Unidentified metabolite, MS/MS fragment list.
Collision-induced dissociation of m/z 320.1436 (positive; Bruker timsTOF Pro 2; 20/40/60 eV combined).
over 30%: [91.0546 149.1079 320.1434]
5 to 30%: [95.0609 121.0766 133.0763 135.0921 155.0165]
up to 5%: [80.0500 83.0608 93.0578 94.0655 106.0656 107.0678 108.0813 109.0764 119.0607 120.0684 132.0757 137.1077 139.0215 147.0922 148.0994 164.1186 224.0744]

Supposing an [M+H]+ ion, M works out to 320.1436 - 1.0073 = 319.1363 Da.
Elemental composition C16H21N3O2S (+2.7 ppm, RDBE 8), picked from 43 formulas within 10 ppm.
Observed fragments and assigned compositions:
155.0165 C7H7O2S+, loss of C9H15N3
149.1079 C9H13N2+, loss of C7H9NO2S
135.0921 C8H11N2+, loss of C8H11NO2S
133.0763 C8H9N2+, loss of C8H13NO2S
121.0766 C7H9N2+, loss of C9H13NO2S
109.0764 C6H9N2+, loss of C10H13NO2S
95.0609 C5H7N2+, loss of C11H15NO2S
94.0655 C6H8N+, loss of C10H14N2O2S
91.0546 C7H7+, loss of C9H15N3O2S
Solution: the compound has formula C16H21N3O2S and SMILES O=S(=O)(c1ccc(C)cc1)N1CCCCC1c1cc(C)n[nH]1.
